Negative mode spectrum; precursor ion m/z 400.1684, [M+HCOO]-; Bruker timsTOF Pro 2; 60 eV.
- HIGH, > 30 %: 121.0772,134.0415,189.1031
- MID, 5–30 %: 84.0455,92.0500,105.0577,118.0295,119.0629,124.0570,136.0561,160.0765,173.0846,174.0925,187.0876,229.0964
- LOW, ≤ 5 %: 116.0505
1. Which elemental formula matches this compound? C20H22FN3O2
2. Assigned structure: N(C(=O)C1CC1)c1cccc(CNC(=O)CNc2ccc(F)cc2C)c1
